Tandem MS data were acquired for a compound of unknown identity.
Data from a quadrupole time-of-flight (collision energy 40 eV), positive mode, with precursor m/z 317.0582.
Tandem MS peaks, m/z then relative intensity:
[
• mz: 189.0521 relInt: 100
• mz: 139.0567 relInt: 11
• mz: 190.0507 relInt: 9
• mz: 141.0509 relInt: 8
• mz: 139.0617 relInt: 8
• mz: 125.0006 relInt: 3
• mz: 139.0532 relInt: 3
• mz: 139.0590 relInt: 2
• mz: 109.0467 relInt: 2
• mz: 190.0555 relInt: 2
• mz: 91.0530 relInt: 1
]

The [M+H]+ assignment implies a neutral mass of 317.0582 - 1.0073 = 316.0509 Da.
Elemental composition C13H11F3N2O2S (+5.0 ppm, RDBE 8), picked from 82 formulas within 10 ppm.
The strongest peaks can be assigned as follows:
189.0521 C9H8F3O+, loss of C4H4N2OS
141.0509 C8H7F2+, loss of C5H5FN2O2S
Fragments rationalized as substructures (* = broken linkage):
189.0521 *C(c1ccc(OC)cc1)C(F)(F)F
Identification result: N-[2,2,2-trifluoro-1-(4-methoxyphenyl)ethyl]-1,3-thiazole-4-carboxamide (C13H11F3N2O2S) with SMILES COc1ccc(C(NC(=O)c2cscn2)C(F)(F)F)cc1.
